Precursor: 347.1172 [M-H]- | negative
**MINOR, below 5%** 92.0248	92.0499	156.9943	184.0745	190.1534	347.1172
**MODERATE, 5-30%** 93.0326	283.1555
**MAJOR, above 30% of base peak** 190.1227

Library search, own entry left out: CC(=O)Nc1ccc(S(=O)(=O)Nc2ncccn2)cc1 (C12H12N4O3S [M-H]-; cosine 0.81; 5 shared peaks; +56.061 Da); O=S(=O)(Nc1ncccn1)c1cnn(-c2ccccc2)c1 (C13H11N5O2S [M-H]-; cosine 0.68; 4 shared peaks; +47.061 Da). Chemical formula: C16H20N4O3S. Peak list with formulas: 93.0326 C4H3N3-; 92.0248 C4H2N3-. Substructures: amide; sulfonamide; benzene ring; pyrimidine. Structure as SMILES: CCC(C)(C)C(=O)Nc1ccc(S(=O)(=O)Nc2ncccn2)cc1. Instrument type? Orbitrap ID-X. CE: NCE 45.
